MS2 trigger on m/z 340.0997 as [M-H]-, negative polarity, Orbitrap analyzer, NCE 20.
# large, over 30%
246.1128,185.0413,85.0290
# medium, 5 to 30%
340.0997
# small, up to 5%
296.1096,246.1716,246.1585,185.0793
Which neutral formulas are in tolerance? C16H17F2NO5 (-1.5 ppm), C10H18F2N5O4P (+1.6 ppm), C12H24NO6PS (+2.3 ppm); 37 CHNOPSFCl formulas within 5 ppm. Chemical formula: C16H17F2NO5. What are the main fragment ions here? 246.1128 C14H16NO3-; 85.0290 C4H5O2-. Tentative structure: O=C(O)C1(C(=O)N2CCOC(c3cccc(OC(F)F)c3)C2)CC1.
